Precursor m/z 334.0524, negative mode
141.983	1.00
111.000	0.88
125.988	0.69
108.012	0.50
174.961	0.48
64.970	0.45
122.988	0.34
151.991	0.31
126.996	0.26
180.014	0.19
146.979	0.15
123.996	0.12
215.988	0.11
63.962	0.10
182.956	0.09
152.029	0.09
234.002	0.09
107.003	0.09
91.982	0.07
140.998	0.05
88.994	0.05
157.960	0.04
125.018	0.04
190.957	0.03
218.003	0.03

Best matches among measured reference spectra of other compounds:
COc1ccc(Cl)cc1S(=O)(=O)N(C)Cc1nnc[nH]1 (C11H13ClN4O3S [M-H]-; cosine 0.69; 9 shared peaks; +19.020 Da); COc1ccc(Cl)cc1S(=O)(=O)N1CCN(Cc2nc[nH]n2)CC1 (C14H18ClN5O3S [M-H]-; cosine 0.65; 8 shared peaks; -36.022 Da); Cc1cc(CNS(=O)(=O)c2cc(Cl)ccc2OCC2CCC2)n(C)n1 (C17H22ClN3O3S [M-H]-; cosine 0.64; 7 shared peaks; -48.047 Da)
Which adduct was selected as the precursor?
[M-H]-
Q: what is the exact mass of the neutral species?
335.0594
Formulas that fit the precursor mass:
C13H18ClNO5S (+0.8 ppm), C15H9N7OS (+2.2 ppm), C9H16F3N3O3S2 (+3.5 ppm), C10H16ClF2NO7 (+4.0 ppm), C11H21Cl2FNO3P (-7.0 ppm); 93 CHNOPSFCl formulas within 10 ppm
From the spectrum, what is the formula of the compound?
C13H18ClNO5S
m/z 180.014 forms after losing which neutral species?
C5H11ClO3
Predicted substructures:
carboxylic acid; methoxy; sulfonamide; benzene ring; aryl chloride
Annotated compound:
3-(N-ethyl-4-chloro-2-methoxybenzenesulfonamido)-2-methylpropanoic acid
In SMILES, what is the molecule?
CCN(CC(C)C(=O)O)S(=O)(=O)c1ccc(Cl)cc1OC
Which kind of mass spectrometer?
Bruker timsTOF Pro 2
Energy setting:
60 eV
Collision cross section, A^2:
179.2
